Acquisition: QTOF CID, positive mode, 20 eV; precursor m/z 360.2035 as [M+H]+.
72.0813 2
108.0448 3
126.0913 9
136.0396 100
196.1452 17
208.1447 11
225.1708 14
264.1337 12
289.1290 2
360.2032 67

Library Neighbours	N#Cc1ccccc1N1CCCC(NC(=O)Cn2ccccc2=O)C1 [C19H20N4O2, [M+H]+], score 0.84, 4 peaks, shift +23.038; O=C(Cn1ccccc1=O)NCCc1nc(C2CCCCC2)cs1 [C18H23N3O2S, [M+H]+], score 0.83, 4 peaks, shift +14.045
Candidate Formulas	C17H33Cl2F2N (+1.1 ppm), C18H25N5O3 (+1.3 ppm), C14H31ClFN3O4 (-6.9 ppm), C15H26F5N3O (-9.4 ppm); 40 CHNOPSFCl formulas within 10 ppm
Formula	C18H25N5O3
Smiles	CCN1CCOC(CNC(=O)Cn2ccccc2=O)C1c1ccnn1C
